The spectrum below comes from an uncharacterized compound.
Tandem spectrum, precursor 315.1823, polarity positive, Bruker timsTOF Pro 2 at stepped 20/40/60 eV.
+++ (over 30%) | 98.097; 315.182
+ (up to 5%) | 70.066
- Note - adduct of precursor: [M+H]+
- Based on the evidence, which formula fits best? C17H22N4O2
- Structure, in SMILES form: Cc1cc(C(=O)Nc2ccccc2NC2CCN(C)CC2)on1
- Molecule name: 3-methyl-N-{2-[(1-methylpiperidin-4-yl)amino]phenyl}-1,2-oxazole-5-carboxamide
